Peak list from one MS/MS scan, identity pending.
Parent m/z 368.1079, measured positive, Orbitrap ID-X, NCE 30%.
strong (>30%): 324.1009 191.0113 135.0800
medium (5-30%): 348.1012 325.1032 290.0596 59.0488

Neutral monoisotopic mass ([M+H]+): 368.1079 - 1.0073 = 367.1006 Da
The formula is C17H14BF4NO3 (+0.9 ppm, RDBE 10).
MS2 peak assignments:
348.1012 C17H14BF3NO3+, loss of hydrogen fluoride (FH)
324.1009 C17H14F4NO+, loss of BHO2
290.0596 C14H8BF3NO2+, loss of C3H7FO
191.0113 C8H3F4O+, loss of C9H12BNO2
135.0800 C9H11O+, loss of C8H4BF4NO2
59.0488 C3H7O+, loss of C14H8BF4NO2
Which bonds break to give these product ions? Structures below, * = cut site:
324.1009 *c1cc(NC(=O)c2ccc(F)cc2C(F)(F)F)ccc1C(*)(C)C
191.0113 *C(=O)c1ccc(F)cc1C(F)(F)F
59.0488 *OC(*)(C)C
What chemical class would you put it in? Benzene and substituted derivatives / Trifluoromethylbenzenes
Compound: Acoziborole. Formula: C17H14BF4NO3. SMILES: CC1(C)OB(O)c2cc(NC(=O)c3ccc(F)cc3C(F)(F)F)ccc21.
